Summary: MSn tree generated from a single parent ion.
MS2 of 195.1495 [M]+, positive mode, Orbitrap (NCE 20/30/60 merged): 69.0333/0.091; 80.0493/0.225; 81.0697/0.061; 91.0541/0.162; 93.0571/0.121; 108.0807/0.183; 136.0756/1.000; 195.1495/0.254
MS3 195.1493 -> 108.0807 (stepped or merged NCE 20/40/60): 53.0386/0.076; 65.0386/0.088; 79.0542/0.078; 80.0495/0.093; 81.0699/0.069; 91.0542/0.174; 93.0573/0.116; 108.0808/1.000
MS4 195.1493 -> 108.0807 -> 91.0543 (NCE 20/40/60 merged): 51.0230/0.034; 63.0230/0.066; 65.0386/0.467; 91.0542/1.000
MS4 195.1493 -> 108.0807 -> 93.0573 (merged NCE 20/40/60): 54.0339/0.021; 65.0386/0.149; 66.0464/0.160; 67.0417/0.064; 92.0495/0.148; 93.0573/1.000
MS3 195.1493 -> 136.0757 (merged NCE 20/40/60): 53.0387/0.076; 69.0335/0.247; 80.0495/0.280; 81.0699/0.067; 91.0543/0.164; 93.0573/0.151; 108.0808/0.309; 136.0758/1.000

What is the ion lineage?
C11H19N2O+ -(C4H9NO)-> C7H10N+ -(H3N)-> C7H7+
C11H19N2O+ -(C4H9NO)-> C7H10N+ -(CH3)-> C6H7N+
C11H19N2O+ -(C3H9N)-> C8H10NO+
Question: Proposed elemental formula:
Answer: C11H19N2O+
Question: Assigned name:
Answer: Oxotremorine M
Question: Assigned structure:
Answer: C[N+](C)(C)CC#CCN1CCCC1=O
